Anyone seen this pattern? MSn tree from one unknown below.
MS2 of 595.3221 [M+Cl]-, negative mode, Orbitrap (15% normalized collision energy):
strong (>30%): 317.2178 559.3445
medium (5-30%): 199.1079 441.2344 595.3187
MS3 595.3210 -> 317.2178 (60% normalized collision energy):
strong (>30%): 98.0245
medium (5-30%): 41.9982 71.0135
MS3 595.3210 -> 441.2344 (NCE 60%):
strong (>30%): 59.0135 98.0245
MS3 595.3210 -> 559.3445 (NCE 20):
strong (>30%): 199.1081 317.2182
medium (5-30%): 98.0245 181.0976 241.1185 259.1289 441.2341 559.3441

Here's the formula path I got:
C25H48ClN6O8- -(C11H19ClN2O4)-> C14H29N4O4-
C25H48ClN6O8- -(C5H15ClN2O)-> C20H33N4O7-
C25H48ClN6O8- -(ClH)-> C25H47N6O8-
Q: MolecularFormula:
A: C25H48N6O8
Q: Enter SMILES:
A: CC(=O)N(O)CCCCCNC(=O)CCC(=O)N(O)CCCCCNC(=O)CCC(=O)N(O)CCCCCN
Q: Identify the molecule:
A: deferoxamine
Q: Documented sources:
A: Streptomyces coelicolor, Streptomyces albidoflavus, Streptomyces pilosus and 10 more
